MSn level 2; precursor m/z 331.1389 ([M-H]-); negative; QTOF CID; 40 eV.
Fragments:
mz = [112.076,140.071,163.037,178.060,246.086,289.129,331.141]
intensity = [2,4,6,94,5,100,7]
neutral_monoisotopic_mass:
332.1460
State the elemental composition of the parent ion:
C14H18F3N4O2-
Fragment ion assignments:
289.129 C12H16F3N4O-; 246.086 C10H11F3N3O-; 178.060 C6H7F3N3-; 140.071 C7H10NO2-
How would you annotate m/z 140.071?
C7H10NO2-
Neutral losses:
C2H2O (ketene) to 289.129
Empirical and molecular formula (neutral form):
C14H19F3N4O2
Rings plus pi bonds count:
6
functional_groups:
amide, pyrrolidine, pyrazole, trifluoromethyl
Tentative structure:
C1CC(C)(C(=O)Nc2c(C)c(C(F)(F)F)nn2C)CN1C(C)=O
